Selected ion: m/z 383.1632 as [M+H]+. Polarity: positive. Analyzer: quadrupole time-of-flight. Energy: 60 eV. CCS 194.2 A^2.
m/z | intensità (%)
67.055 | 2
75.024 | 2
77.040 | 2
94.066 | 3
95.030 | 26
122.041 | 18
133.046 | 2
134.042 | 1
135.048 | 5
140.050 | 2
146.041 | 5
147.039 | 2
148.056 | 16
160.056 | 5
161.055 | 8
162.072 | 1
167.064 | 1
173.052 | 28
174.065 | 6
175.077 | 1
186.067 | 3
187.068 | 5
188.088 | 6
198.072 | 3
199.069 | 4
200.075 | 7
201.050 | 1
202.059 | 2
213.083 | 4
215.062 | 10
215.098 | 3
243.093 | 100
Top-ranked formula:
C19H19FN6O2
Structure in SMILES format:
O=C(c1nn(-c2cccc(F)c2)c2c1CCCC2)N1CCn2c(n[nH]c2=O)C1
